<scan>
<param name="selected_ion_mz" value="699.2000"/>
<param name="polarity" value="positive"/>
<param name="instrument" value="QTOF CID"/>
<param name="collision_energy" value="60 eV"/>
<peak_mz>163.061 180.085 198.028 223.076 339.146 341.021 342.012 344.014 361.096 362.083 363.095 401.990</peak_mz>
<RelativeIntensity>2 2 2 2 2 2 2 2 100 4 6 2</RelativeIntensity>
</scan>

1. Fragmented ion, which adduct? [2M+Na]+
2. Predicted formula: C14H18N4O4S
3. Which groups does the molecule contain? amide; sulfonamide; pyridine; piperidine
4. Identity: 1-methanesulfonyl-N-{3-methyl-[1,2]oxazolo[5,4-b]pyridin-5-yl}piperidine-3-carboxamide
5. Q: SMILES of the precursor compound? C(=O)(Nc1cnc2onc(C)c2c1)C1CCCN(S(C)(=O)=O)C1
